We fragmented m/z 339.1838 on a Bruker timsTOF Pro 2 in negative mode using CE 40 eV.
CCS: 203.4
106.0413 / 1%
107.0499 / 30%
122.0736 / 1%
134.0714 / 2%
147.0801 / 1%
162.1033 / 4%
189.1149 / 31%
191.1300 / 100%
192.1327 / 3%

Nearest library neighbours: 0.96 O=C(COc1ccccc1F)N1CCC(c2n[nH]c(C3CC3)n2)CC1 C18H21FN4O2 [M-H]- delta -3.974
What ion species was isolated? [M-H]-
Formulas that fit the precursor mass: C10H26FN8O2P (+3.1 ppm), C19H24N4O2 (+3.4 ppm), C14H22F2N8 (-7.3 ppm), C18H28O6 (+7.3 ppm), C16H30F2O3S (+7.9 ppm); 36 CHNOPSFCl formulas within 10 ppm
Which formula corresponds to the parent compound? C19H24N4O2
Determine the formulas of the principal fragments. 191.1300 C10H15N4-, 189.1149 C10H13N4-, 162.1033 C9H12N3-, 107.0499 C7H7O-
Which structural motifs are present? amide; benzene ring; piperidine
Predicted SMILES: Cc1ccccc1OCC(=O)N1CCC(c2n[nH]c(C3CC3)n2)CC1
